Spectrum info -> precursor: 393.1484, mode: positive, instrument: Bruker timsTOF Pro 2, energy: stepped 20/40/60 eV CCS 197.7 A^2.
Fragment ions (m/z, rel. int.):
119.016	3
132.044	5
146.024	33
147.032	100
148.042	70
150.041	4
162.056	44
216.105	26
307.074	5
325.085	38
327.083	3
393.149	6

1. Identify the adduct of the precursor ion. [M+H]+
2. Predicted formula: C19H24N2O5S
3. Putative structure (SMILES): c1cc(C#N)cc(OC)c1OCC(=O)N(C1CCCC1)C1CCS(=O)(=O)C1
